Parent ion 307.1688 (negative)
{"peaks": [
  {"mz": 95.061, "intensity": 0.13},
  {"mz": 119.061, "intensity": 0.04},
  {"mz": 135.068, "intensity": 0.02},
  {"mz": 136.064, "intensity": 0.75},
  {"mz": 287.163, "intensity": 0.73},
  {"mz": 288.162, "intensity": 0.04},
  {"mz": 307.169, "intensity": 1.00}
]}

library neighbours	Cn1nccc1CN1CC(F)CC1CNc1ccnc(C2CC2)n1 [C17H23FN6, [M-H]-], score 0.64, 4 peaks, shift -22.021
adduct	[M-H]-
candidate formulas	C14H21FN6O (0.0 ppm), C14H29FN2S2 (+1.5 ppm), C9H21F5N6 (+4.2 ppm), C13H26ClFN4O (-6.0 ppm), C16H27F3S (-8.0 ppm); 23 CHNOPSFCl formulas within 10 ppm
formula	C14H21FN6O
smiles	c1(C)n[nH]c(C)c1C1COCCN1Cc1ncnn1CCF
instrument	Bruker timsTOF Pro 2
collision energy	stepped 20/40/60 eV
ccs	166.8
